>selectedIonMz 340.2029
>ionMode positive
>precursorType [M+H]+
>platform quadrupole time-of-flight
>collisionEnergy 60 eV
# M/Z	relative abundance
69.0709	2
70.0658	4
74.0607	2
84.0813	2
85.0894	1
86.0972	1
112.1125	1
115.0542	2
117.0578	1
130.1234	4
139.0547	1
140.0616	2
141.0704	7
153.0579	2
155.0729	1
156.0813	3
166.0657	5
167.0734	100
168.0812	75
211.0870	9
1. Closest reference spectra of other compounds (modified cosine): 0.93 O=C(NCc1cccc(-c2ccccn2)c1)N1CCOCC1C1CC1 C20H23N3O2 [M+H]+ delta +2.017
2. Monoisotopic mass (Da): 339.1947
3. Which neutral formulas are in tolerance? C20H25N3O2 (+2.8 ppm), C15H26ClN7 (+5.3 ppm), C17H26F5N (-8.6 ppm); 29 CHNOPSFCl formulas within 10 ppm
4. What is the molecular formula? C20H25N3O2
5. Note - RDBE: 10
6. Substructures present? urea, benzene ring, pyridine, morpholine
7. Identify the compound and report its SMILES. CCC1(C)CN(C(=O)NCc2cccc(-c3ccccn3)c2)CCO1
